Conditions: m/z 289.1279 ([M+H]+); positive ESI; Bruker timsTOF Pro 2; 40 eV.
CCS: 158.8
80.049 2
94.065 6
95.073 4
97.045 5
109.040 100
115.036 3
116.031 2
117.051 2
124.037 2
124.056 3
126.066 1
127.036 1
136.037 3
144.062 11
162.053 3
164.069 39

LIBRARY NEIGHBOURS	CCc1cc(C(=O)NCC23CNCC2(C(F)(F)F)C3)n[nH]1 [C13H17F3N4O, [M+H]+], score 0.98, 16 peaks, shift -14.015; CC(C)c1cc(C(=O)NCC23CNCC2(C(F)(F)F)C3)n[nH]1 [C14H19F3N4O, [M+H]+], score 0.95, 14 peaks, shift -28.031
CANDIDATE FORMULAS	C9H16F4N4O2 (-1.1 ppm), C12H15F3N4O (+2.9 ppm), C14H16N4O3 (-5.6 ppm), C17H20O2S (+7.7 ppm); 31 CHNOPSFCl formulas within 10 ppm
FORMULA	C12H15F3N4O
FRAGMENTS	164.069 C7H9F3N+, 162.053 C7H7F3N+, 144.062 C7H8F2N+, 136.037 C5H5F3N+, 124.056 C7H7FN+, 109.040 C5H5N2O+, 94.065 C6H8N+
SMILES	Cn1ccc(C(=O)NCC23CNCC2(C(F)(F)F)C3)n1
